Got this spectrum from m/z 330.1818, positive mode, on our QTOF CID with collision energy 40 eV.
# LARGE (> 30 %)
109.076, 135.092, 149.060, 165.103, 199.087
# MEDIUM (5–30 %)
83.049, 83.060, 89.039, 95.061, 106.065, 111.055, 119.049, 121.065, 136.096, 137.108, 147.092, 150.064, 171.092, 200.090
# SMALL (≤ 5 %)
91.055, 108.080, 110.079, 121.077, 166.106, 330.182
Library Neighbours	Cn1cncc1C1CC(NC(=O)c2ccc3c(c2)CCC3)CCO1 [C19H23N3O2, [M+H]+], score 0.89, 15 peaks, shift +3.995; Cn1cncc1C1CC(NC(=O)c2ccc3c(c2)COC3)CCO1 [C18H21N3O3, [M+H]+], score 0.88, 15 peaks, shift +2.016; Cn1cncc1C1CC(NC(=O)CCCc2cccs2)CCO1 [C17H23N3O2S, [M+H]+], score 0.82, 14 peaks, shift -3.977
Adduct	[M+H]+
Neutral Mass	329.1739
Formula	C18H23N3O3
Fragments	165.103 C9H13N2O+, 149.060 C9H9O2+, 147.092 C9H11N2+, 135.092 C8H11N2+, 109.076 C6H9N2+, 106.065 C7H8N+, 83.060 C4H7N2+, 83.049 C5H7O+
Smiles	COCc1cccc(C(=O)NC2CCOC(c3cncn3C)C2)c1
Name	3-(methoxymethyl)-N-[2-(1-methyl-1H-imidazol-5-yl)oxan-4-yl]benzamide
